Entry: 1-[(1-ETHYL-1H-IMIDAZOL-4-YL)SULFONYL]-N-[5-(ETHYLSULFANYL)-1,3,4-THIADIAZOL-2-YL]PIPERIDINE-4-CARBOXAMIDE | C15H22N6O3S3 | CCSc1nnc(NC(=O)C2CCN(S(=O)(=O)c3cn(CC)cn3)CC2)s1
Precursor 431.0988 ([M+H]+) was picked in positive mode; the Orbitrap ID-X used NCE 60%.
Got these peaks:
strong (>30%): 177.0324 188.0484 [C6H10N3O2S+]
medium (5-30%): 82.0647 [C5H8N+] 127.0319 143.0267 [C5H7N2OS+] 162.0150 [C4H8N3S2+] 67.0538 [C5H7+] 56.0492 [C3H6N+] 83.0725 [C5H9N+] 110.0595 [C6H8NO+]
weak (<5%): 145.0428 [C5H9N2OS+] 159.0220 [C5H7N2O2S+]
